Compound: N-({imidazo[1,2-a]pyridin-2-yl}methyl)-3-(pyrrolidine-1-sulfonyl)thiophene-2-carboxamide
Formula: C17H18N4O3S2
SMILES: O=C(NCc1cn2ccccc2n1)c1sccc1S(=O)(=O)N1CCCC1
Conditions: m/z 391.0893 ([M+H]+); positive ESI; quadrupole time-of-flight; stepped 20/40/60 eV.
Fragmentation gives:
strong (>30%): 391.0900 [C17H19N4O3S2+] 131.0613 [C8H7N2+]
medium (5-30%): 105.0452 174.9527 [C5H3O3S2+]
weak (<5%): 320.0173 [C13H10N3O3S2+] 244.0104 [C9H10NO3S2+] 201.9636 [C6H4NO3S2+] 78.0343
